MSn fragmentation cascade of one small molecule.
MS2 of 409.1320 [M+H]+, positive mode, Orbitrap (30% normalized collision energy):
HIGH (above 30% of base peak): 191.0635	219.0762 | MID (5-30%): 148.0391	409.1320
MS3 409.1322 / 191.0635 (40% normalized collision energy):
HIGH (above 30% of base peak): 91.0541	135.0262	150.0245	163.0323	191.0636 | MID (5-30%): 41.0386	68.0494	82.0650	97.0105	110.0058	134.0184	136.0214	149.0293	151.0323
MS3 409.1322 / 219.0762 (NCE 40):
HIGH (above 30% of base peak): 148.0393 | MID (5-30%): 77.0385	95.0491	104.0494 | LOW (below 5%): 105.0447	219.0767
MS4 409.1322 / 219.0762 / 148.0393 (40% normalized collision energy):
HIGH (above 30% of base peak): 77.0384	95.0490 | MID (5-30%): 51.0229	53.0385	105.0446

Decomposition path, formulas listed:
C21H21N4O3S+, minus C11H10N2O3 gives C10H11N2S+
C21H21N4O3S+, minus C10H10N2S gives C11H11N2O3+, minus C3H5NO gives C8H6NO2+
1. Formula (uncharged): C21H20N4O3S
2. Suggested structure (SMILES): c1(=O)oc2ccccc2n1CC(=O)NCCn1nc(-c2cccs2)cc1C1CC1
